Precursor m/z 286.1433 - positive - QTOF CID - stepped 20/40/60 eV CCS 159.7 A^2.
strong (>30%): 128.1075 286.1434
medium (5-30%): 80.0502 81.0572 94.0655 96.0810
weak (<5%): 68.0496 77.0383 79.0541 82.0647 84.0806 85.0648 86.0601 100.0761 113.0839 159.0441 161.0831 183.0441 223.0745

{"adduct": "[M+H]+", "formula": "C12H20ClN5O", "name": "5-chloro-N4-{[(2S,4S)-4-methoxy-1-methylpyrrolidin-2-yl]methyl}-N4-methylpyrimidine-4,6-diamine", "smiles": "COC1CC(CN(C)c2ncnc(N)c2Cl)N(C)C1"}
